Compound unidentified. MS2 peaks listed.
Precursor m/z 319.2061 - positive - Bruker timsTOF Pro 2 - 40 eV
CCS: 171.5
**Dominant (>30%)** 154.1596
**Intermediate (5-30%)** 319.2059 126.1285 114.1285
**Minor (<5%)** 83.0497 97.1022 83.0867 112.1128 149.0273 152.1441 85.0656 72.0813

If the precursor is [M+H]+, then M = 319.2061 - 1.0073 = 318.1988 Da.
Against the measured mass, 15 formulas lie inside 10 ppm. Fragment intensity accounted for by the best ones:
C15H28ClFN4 +0.5 ppm, 93%
C13H24F2N6O +2.7 ppm, 98%
C15H30N2O3S +3.5 ppm, 98%
C16H23FN6 +6.3 ppm, 93%
C12H26N6O4 -8.6 ppm, 96%
Explained-intensity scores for C15H30N2O3S and C13H24F2N6O are indistinguishable; the molecular formula is C15H30N2O3S (+3.5 ppm, RDBE 2).
Working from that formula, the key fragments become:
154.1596 C10H20N+, loss of C5H11NO3S
126.1285 C8H16N+, loss of C7H15NO3S
114.1285 C7H16N+, loss of C8H15NO3S
97.1022 C7H13+, loss of C8H18N2O3S
83.0867 C6H11+, loss of C9H20N2O3S
83.0497 C5H7O+, loss of C10H24N2O2S
What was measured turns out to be CC1CC(C)CN(CC(C)NS(=O)(=O)CC2CCOC2)C1, i.e. C15H30N2O3S.
